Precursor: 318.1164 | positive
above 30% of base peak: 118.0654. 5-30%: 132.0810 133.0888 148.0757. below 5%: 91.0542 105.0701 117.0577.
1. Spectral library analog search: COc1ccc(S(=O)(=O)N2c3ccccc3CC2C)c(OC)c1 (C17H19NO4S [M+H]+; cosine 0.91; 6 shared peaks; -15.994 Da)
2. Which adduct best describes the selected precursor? [M+H]+
3. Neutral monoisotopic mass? 317.1086
4. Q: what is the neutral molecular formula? C17H19NO3S
5. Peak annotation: 133.0888 C9H11N+, 132.0810 C9H10N+, 118.0654 C8H8N+, 105.0701 C8H9+, 91.0542 C7H7+
6. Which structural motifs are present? methoxy, aniline nitrogen, sulfonamide, benzene ring
7. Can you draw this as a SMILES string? COc1ccc(C)cc1S(=O)(=O)N1c2ccccc2CC1C
8. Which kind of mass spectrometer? Bruker timsTOF Pro 2
9. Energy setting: 40 eV
10. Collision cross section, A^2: 170.3
